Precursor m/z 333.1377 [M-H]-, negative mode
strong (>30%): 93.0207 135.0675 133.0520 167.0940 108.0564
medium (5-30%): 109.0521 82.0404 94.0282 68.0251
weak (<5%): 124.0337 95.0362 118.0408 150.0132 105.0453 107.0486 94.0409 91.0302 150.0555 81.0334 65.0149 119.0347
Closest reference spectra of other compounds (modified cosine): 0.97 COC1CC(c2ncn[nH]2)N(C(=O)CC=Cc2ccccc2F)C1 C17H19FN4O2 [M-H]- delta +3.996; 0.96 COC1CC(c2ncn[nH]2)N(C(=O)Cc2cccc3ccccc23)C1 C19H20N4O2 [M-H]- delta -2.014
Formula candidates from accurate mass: C16H19FN4O3 (+2.6 ppm), C16H27FO2S2 (+4.0 ppm), C18H22O6 (+10.0 ppm); 56 CHNOPSFCl formulas within 10 ppm
What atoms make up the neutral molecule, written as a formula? C16H19FN4O3
Give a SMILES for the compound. COc1ccc(F)cc1CC(=O)N1CC(OC)CC1c1ncn[nH]1
MS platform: Bruker timsTOF Pro 2
Energy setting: 60 eV
CCS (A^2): 176.6
